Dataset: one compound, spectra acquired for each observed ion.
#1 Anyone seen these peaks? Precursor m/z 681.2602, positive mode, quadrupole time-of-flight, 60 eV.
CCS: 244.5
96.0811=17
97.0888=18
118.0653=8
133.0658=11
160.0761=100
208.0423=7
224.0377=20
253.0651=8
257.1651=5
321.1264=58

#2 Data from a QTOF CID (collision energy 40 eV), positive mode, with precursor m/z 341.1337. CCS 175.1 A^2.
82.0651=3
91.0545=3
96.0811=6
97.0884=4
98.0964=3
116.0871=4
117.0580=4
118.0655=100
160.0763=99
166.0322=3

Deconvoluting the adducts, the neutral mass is 340.1265 from 681.2602 as [2M+H]+; 340.1264 from 341.1337 as [M+H]+.
Predicted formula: C16H21FN2O3S
Major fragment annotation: from the [2M+H]+ precursor, 224.0377 C10H10NO3S+; 160.0761 C10H10NO+; 118.0653 C8H8N+; 97.0888 C6H11N+; 96.0811 C6H10N+
Output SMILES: CC(=O)N1CCc2ccc(S(=O)(=O)N3CCCC(C)(F)C3)cc21
